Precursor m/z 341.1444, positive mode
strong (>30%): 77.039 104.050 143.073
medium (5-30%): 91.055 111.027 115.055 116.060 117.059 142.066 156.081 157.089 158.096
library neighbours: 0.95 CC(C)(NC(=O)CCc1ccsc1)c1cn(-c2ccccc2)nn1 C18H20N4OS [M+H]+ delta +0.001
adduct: [M+H]+
formula: C18H20N4OS
precursor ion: C18H21N4OS+
rdbe: 11
smiles: CC(C(=O)NC(C)(C)c1cn(-c2ccccc2)nn1)c1cccs1
name: N-[2-(1-phenyl-1H-1,2,3-triazol-4-yl)propan-2-yl]-2-(thiophen-2-yl)propanamide
instrument: Bruker timsTOF Pro 2
collision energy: 60 eV
ccs: 184.0
